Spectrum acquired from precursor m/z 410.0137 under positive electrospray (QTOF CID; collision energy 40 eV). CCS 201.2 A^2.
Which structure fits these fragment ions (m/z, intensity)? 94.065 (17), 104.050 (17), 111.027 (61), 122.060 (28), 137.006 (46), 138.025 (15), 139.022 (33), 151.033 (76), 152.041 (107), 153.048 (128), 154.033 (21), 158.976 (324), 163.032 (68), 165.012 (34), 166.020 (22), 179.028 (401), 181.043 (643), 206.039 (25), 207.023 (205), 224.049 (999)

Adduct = [M+H]+
Formula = C17H13Cl2N3O3S
Smiles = Cc1oc(C(N)=O)cc1-c1csc(NC(=O)Cc2ccc(Cl)c(Cl)c2)n1
